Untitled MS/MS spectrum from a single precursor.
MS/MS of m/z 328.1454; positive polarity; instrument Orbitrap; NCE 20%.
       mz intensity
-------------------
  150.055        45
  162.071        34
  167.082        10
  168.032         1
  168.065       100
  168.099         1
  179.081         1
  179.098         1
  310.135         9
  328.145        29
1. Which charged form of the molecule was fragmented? [M+H]+
2. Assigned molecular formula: C18H18FN3O2
3. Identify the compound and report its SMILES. Cc1cc(C)c(C(=O)NCCc2c[nH]c3ccc(F)cc23)c(=O)[nH]1
